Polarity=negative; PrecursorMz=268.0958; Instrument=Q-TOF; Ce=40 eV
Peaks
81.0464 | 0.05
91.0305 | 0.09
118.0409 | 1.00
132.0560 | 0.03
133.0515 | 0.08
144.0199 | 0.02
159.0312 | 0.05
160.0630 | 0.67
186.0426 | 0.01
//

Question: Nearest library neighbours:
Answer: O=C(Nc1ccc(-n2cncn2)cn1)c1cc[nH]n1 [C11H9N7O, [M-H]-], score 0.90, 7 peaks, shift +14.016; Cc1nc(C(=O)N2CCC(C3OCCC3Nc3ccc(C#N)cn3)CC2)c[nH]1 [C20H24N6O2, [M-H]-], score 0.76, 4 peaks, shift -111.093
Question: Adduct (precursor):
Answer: [M-H]-
Question: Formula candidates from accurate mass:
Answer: C12H11N7O (+2.1 ppm), C12H19N3S2 (+3.9 ppm), C11H15N3O5 (+7.1 ppm); 24 CHNOPSFCl formulas within 10 ppm
Question: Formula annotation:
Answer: C12H11N7O
Question: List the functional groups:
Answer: amide, pyridine, pyrazole
Question: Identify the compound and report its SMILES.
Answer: c1ncnn1-c1ccc(NC(=O)c2cnn(C)c2)cn1
Question: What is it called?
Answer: 1-methyl-N-[6-(1H-1,2,4-triazol-1-yl)pyridin-3-yl]-1H-pyrazole-4-carboxamide
